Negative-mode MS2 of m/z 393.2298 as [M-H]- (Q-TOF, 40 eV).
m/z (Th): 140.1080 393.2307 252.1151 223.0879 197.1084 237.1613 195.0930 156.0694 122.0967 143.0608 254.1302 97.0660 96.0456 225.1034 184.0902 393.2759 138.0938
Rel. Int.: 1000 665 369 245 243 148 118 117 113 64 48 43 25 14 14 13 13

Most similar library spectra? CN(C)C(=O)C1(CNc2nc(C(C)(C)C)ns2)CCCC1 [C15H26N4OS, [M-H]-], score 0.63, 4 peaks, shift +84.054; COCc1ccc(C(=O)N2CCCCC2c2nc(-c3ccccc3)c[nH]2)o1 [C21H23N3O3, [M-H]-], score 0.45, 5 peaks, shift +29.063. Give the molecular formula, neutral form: C23H30N4O2. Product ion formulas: 252.1151 C15H14N3O-, 223.0879 C14H11N2O-, 140.1080 C8H14NO-. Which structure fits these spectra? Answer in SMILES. CN(C)C(=O)C1(CNC(=O)C2CCn3c(cnc3-c3ccccc3)C2)CCCC1.
